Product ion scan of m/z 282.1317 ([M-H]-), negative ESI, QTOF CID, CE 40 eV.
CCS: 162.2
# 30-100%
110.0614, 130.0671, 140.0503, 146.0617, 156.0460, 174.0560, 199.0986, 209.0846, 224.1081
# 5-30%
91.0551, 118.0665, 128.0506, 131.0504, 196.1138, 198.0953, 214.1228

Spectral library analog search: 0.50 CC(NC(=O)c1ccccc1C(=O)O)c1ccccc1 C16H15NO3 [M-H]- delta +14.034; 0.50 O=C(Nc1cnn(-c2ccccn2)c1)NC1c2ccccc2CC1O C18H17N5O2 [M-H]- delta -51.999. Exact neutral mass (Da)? 283.1384. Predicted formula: C15H19F2NO2. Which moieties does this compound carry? amide; alcohol; benzene ring. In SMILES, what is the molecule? CC(C)(CC(F)F)C(=O)NC1c2ccccc2CC1O.
